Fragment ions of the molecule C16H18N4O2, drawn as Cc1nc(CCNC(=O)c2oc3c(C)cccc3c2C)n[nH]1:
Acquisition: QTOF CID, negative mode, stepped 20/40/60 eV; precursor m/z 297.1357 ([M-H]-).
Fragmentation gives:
ions = {
    96.0569: (7, "C4H6N3-"),
    108.0572: (2, "C5H6N3-"),
    117.0714: (5, "C9H9-"),
    145.0664: (11, "C10H9O-"),
    151.0627: (100, "C6H7N4O-"),
    297.1359: (80, "C16H17N4O2-")
}
